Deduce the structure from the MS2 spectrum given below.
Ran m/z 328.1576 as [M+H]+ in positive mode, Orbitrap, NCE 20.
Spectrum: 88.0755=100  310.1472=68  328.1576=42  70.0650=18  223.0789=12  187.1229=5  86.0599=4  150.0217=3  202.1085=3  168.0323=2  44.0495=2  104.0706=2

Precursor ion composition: C16H26NO4S+
Chemical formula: C16H25NO4S
Number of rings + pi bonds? 5
Name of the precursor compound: bis(2-hydroxyethyl)[(4-cyclohexylphenyl)sulfonyl]amine
Q: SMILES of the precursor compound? O=S(=O)(c1ccc(C2CCCCC2)cc1)N(CCO)CCO
